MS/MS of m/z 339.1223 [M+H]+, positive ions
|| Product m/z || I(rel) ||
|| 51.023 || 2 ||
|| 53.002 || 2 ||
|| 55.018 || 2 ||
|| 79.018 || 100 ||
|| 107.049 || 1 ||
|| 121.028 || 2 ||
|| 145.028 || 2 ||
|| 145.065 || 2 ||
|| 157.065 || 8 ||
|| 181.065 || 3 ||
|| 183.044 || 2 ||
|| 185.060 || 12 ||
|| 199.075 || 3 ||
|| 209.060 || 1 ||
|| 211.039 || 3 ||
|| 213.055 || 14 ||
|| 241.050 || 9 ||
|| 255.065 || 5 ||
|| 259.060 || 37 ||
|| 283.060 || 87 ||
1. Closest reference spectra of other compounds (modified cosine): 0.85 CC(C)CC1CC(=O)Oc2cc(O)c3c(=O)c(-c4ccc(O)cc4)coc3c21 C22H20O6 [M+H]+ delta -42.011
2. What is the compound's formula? C20H18O5
3. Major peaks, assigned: 283.060 C16H11O5+; 255.065 C15H11O4+; 241.050 C14H9O4+; 213.055 C13H9O3+; 199.075 C13H11O2+; 185.060 C12H9O2+; 181.065 C13H9O+
4. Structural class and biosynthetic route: Shikimates and Phenylpropanoids; Isoflavonoids; Isoflavones
5. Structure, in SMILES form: CC(C)=CCc1c(O)cc(O)c2c(=O)c(-c3ccc(O)cc3)coc12
6. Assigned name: Lupiwighteone
7. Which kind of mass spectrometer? Orbitrap ID-X
8. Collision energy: 60% (normalized)
